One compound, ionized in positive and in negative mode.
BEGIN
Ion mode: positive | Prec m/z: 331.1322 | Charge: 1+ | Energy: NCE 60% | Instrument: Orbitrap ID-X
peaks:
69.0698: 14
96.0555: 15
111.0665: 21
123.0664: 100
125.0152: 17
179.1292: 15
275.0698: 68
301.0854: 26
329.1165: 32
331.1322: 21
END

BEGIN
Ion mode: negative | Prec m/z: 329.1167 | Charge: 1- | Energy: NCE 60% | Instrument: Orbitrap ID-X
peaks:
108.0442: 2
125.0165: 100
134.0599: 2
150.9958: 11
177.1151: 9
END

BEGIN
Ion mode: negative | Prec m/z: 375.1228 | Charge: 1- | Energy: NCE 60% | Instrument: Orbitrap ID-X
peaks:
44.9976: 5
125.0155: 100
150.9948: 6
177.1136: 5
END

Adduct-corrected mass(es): 330.1249 from 331.1322 as [M+H]+, 330.1240 from 329.1167 as [M-H]-, 330.1246 from 375.1228 as [M+HCOO]-.
Composition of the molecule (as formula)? C17H19ClN4O. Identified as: 2-(4-CHLOROPHENYL)-N-[2-(PIPERIDIN-1-YL)PYRIMIDIN-5-YL]ACETAMIDE. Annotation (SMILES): O=C(Cc1ccc(Cl)cc1)Nc1cnc(N2CCCCC2)nc1.
